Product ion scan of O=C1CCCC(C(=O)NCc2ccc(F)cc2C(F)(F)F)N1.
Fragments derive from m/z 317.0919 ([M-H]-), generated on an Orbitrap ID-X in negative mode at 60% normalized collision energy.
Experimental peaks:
41.9981:192[CNO-] 44.9977:80 65.9980:365[C3NO-] 68.9952:147[CF3-] 96.0450:92[C5H6NO-] 120.0250:108[C7H3FN-] 132.0250:139[C8H3FN-] 143.0109:129[C7H2F3-] 152.0311:604[C8H4F2N-] 159.0120:134[C9H2FNO-] 160.0199:999[C9H3FNO-] 162.0362:137[C9H5FNO-] 163.0170:998[C7H3F4-] 180.0262:139[C9H4F2NO-] 215.0620:64[C12H8FN2O-]
